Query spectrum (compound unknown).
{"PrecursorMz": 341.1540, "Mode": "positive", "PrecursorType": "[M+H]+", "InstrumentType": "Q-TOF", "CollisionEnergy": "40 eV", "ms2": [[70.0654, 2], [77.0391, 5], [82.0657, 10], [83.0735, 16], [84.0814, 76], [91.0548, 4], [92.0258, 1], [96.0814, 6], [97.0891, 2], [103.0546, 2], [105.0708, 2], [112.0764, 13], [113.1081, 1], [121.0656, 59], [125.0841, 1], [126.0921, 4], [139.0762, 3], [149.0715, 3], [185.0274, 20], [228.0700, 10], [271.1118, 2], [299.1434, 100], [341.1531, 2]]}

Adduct [M+H]+ -> M = 341.1540 - 1.0073 = 340.1467 Da
Elemental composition C16H24N2O4S (+3.1 ppm, RDBE 6), picked from 59 formulas within 10 ppm.
Peak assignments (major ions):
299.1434 C14H23N2O3S+, loss of ketene (C2H2O)
185.0274 C8H9O3S+, loss of C8H16N2O
121.0656 C8H9O+, loss of C8H16N2O3S
84.0814 C5H10N+, loss of C11H15NO4S
83.0735 C5H9N+, loss of C11H16NO4S
This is N-[(1-acetylpyrrolidin-3-yl)methyl]-3-ethoxy-N-methylbenzene-1-sulfonamide (C16H24N2O4S): CCOc1cccc(S(=O)(=O)N(C)CC2CCN(C(C)=O)C2)c1
